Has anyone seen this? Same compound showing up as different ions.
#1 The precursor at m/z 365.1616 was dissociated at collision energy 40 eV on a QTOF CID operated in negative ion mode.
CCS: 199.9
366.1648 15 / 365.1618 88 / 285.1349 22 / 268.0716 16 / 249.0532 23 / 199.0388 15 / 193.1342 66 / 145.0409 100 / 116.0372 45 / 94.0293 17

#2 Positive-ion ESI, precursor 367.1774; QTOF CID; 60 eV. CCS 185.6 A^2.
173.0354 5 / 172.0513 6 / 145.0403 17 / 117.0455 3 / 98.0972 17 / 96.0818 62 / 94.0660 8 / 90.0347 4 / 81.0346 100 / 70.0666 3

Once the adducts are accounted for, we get 366.1689 from 365.1616 as [M-H]-, 366.1701 from 367.1774 as [M+H]+.
Formula: C20H22N4O3
Fragments: from the [M-H]- precursor, 285.1349 C15H17N4O2-; 268.0716 C14H10N3O3-; 193.1342 C11H17N2O-; 145.0409 C8H5N2O-; 94.0293 C5H4NO-
Smiles: O=C(c1n[nH]c2ccccc2c1=O)N(Cc1ccco1)C1CCN(C)CC1
